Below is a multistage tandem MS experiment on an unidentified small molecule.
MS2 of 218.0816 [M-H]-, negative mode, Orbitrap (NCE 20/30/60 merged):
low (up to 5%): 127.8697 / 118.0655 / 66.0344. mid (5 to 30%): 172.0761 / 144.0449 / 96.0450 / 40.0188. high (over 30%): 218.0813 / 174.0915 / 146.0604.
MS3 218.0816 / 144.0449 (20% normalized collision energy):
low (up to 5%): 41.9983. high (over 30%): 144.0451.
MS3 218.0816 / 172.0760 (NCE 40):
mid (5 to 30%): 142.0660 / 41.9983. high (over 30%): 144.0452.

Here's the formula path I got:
C12H12NO3-, minus C3H6O2 gives C9H6NO-
C12H12NO3-, minus CH2O2 gives C11H10NO-
{"formula": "C12H13NO3", "smiles": "C1(C(=O)O)CCCN1C(=O)c1ccccc1"}
